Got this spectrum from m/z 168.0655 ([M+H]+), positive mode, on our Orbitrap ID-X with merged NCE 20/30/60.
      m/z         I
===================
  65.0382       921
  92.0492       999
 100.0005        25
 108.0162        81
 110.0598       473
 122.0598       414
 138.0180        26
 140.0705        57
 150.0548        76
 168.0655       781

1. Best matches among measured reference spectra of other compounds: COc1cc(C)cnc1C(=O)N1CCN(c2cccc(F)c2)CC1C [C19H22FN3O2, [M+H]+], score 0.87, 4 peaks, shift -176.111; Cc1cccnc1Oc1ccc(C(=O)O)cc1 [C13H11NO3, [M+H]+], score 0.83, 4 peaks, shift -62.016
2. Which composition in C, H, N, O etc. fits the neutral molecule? C8H9NO3
3. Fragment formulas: 150.0548 C8H8NO2+, 140.0705 C7H10NO2+, 122.0598 C7H8NO+, 110.0598 C6H8NO+, 92.0492 C6H6N+
4. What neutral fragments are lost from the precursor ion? H2O (water) to 150.0548, CO (carbon monoxide) to 140.0705, CH2O2 (formic acid (or H2O + CO)) to 122.0598
5. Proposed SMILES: O(C)c1cc(C)cnc1C(=O)O
